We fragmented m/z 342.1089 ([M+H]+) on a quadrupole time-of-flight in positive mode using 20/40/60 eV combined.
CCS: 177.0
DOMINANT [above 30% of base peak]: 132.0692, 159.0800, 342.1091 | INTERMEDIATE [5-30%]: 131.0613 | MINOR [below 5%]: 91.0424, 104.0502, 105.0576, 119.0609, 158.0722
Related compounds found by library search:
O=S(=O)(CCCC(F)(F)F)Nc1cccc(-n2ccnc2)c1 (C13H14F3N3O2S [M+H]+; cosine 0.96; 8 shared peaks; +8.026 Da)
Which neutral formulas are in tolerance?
C15H17F2N3O2S (+2.0 ppm), C20H14F3NO (-3.3 ppm), C15H12FN7O2 (-5.9 ppm), C13H25FNO2PS2 (-9.4 ppm), C14H16F5NO3 (-10.0 ppm); 81 CHNOPSFCl formulas within 10 ppm
Which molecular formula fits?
C15H17F2N3O2S
Compound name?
1-(3,3-difluorocyclopentyl)-N-[3-(1H-imidazol-1-yl)phenyl]methanesulfonamide
Connectivity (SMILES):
O=S(=O)(CC1CCC(F)(F)C1)Nc1cccc(-n2ccnc2)c1
